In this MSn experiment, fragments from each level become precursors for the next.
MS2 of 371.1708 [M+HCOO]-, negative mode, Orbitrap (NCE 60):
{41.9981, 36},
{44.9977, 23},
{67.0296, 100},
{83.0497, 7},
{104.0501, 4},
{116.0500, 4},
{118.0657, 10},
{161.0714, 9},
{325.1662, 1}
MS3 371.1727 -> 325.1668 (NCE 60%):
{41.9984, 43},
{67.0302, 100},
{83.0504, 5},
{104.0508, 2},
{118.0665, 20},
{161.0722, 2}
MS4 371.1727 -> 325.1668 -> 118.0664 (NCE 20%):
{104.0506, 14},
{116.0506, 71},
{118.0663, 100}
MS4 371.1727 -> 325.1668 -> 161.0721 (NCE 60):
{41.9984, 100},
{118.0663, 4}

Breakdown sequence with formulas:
C19H23N4O4- -(CH2O2)-> C18H21N4O2- -(C10H13N3O2)-> C8H8N-
C19H23N4O4- -(CH2O2)-> C18H21N4O2- -(C9H12N2O)-> C9H9N2O-
Formula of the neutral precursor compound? C18H22N4O2. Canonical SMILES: c1cc(C(=O)NC2CC(Cn3cccn3)CC2O)c2c(n1)CCC2.
